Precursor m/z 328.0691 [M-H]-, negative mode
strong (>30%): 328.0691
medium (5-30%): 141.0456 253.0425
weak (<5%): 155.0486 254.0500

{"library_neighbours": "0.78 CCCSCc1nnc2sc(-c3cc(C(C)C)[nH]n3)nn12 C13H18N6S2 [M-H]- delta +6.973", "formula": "C15H15N5S2", "precursor_ion": "C15H14N5S2-", "smiles": "CCCSCc1nnc2sc(-c3cc4ccccc4[nH]3)nn12", "instrument": "Orbitrap ID-X", "collision_energy": "NCE 20"}
